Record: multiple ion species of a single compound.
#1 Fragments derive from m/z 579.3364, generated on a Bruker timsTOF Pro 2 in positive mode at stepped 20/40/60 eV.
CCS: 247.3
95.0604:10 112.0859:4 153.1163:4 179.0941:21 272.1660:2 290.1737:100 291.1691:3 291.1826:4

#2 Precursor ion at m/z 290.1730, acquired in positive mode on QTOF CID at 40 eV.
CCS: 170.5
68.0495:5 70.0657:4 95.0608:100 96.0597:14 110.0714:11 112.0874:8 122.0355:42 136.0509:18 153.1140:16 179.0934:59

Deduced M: 289.1646 from 579.3364 as [2M+H]+; 289.1657 from 290.1730 as [M+H]+.
1. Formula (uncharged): C13H19N7O
2. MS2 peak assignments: from the [2M+H]+ precursor, 290.1737 C13H20N7O+, 179.0941 C8H11N4O+, 112.0859 C5H10N3+, 95.0604 C5H7N2+
3. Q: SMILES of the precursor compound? CN1CCn2nc(NC(=O)NCCc3cn[nH]c3)cc2C1
